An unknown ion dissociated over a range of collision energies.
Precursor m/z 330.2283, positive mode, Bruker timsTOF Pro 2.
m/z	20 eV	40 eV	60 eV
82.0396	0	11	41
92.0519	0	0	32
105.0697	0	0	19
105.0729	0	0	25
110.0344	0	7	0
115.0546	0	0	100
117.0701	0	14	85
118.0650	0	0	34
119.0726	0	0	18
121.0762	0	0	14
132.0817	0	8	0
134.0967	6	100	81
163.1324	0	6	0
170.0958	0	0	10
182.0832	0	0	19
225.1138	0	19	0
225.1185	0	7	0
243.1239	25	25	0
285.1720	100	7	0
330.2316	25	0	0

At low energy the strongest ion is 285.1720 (C16H21N4O+), but at high energy 115.0546 (C9H7+) outgrows it.
Q: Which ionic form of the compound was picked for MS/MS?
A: [M+H]+
Q: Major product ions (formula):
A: 285.1720 C16H21N4O+, 243.1239 C13H15N4O+, 225.1138 C13H13N4+, 134.0967 C9H12N+, 117.0701 C9H9+, 115.0546 C9H7+, 105.0697 C8H9+, 82.0396 C3H4N3+
Q: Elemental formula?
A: C18H27N5O
Q: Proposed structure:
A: Cc1ccc(C(CNC(=O)Cc2nncn2C(C)C)N(C)C)cc1
Q: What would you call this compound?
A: N-[2-(dimethylamino)-2-(4-methylphenyl)ethyl]-2-[4-(propan-2-yl)-4H-1,2,4-triazol-3-yl]acetamide
